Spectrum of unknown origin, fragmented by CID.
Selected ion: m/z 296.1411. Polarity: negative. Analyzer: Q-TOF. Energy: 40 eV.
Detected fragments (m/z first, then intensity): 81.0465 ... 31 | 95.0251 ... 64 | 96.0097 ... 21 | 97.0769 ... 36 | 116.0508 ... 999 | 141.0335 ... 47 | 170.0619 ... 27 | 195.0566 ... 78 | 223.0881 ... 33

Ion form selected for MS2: [M-H]-. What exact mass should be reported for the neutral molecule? 297.1477. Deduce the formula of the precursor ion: C17H18N3O2-. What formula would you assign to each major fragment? 141.0335 C10H5O-, 116.0508 C8H6N-, 95.0251 C4H3N2O-. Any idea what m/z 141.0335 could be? C10H5O-. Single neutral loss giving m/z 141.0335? C7H13N3O. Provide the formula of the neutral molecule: C17H19N3O2. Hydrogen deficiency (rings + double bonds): 10. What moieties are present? amide; benzene ring; alkyne. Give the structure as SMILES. C(C)(C)(C)c1noc(CCC(=O)Nc2cccc(C#C)c2)n1.
